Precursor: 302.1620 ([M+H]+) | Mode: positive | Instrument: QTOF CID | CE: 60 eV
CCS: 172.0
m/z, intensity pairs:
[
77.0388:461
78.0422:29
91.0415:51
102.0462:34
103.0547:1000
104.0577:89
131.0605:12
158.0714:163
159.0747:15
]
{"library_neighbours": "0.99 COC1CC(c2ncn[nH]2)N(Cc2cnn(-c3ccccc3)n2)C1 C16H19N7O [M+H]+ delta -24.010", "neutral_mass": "301.1539", "formula": "C15H19N5O2", "diagnostic_ions": "77.0388 = phenyl", "name": "(2S,4S)-4-methoxy-1-[(2-phenyl-2H-1,2,3-triazol-4-yl)methyl]pyrrolidine-2-carboxamide", "smiles": "COC1CC(C(N)=O)N(Cc2cnn(-c3ccccc3)n2)C1"}
